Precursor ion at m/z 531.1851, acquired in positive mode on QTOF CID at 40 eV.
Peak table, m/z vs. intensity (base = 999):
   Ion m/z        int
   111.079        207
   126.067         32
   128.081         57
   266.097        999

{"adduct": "[2M+H]+", "formula": "C12H15N3O2S", "smiles": "Cc1ccc(S(=O)(=O)Cc2nnc(C)n2C)cc1"}
